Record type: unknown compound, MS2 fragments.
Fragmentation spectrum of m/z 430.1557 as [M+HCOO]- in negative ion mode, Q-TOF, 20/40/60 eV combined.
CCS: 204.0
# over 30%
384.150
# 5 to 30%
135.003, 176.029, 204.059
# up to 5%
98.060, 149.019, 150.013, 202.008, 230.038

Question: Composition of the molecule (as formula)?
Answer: C19H23N5O2S
Question: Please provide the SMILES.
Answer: O=C(NC1CN(C(=O)C2CCCN2c2ncnc3sccc23)C1)C1CCC1
